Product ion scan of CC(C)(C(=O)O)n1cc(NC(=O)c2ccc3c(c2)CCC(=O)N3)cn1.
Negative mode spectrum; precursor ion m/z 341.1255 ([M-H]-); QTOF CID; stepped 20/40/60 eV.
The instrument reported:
'297.1367' '100'
'341.1263' '54'
'146.0609' '15'
'255.0906' '14'
'295.1219' '13'
'270.1261' '8'
'144.0459' '8'
'145.0529' '7'
'213.0673' '3'
'171.0565' '3'
'108.0204' '2'
Ion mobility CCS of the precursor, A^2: 178.0
